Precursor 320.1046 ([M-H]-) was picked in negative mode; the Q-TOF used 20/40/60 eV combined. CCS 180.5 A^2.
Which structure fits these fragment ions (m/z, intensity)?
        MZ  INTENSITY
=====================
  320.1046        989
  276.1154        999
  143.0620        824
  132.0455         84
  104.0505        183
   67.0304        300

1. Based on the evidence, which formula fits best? C18H15N3O3
2. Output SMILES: O=C(O)c1cccc(CNC(=O)c2cccc(-n3ccnc3)c2)c1
